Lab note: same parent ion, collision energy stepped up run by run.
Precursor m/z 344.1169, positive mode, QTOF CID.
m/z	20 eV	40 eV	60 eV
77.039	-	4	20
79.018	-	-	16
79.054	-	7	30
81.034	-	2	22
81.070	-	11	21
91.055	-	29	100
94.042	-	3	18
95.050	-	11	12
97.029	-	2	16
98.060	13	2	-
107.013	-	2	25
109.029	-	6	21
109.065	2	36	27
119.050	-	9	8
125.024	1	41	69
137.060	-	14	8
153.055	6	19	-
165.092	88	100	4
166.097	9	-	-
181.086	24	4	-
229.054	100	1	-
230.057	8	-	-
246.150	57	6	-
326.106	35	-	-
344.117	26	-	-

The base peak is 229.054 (C10H13O4S+) when the collision energy is low and 91.055 (C7H7+) when it is high.
Adduct	[M+H]+
Fragments	326.106 C15H20NO5S+, 229.054 C10H13O4S+, 165.092 C10H13O2+, 137.060 C8H9O2+, 109.065 C7H9O+, 98.060 C5H8NO+, 97.029 C5H5O2+, 91.055 C7H7+
Formula	C15H21NO6S
Smiles	CCOc1ccc(S(=O)(=O)N2CCC(C(=O)O)C2)cc1OCC
